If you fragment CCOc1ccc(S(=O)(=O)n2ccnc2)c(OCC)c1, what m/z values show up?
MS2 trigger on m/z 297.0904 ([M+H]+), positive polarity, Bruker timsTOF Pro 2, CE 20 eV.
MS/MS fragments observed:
137.0600	3	C8H9O2+
153.0555	2
155.0165	4	C7H7O2S+
156.9960	41
158.9932	2
181.0865	4
183.0480	4	C9H11O2S+
185.0275	100	C8H9O3S+
187.0243	6
211.0429	6	C10H11O3S+
229.0535	59	C10H13O4S+
231.0521	4
297.0899	2	C13H17N2O4S+
